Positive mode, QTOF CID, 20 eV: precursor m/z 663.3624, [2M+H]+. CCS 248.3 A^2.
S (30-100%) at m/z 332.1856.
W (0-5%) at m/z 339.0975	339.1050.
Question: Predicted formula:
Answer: C19H25NO4
Question: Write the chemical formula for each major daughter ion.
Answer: 332.1856 C19H26NO4+
Question: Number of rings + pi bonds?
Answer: 8
